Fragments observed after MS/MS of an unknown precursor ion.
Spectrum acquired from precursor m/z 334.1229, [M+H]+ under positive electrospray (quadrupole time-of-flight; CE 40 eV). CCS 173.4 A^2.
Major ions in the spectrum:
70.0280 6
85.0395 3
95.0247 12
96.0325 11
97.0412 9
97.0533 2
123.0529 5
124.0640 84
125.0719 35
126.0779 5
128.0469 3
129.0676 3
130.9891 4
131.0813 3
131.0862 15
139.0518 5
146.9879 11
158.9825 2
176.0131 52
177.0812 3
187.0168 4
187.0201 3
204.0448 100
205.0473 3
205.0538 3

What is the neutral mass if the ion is [M+H]+? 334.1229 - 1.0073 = 333.1156 Da.
68 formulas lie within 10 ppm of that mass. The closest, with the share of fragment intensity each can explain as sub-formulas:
C16H19N3O3S +2.7 ppm, 98%
C12H18F2N5O2P -3.0 ppm, 97%
C14H16FN7S -4.7 ppm, 86%
C10H20N7O2PS +5.8 ppm, 99%
Rather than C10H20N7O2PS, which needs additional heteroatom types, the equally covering C16H19N3O3S is selected (+2.7 ppm, RDBE 9).
Peak-by-peak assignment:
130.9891 C3H3N2O2S+, loss of C13H17NO
123.0529 C6H7N2O+, loss of C10H13NO2S
Structural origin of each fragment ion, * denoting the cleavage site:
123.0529 *c1cnn2c1OCCC2
Result: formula C16H19N3O3S, SMILES S(=O)(=O)(NC1CCCc2ccccc21)c1cnn2c1OCCC2
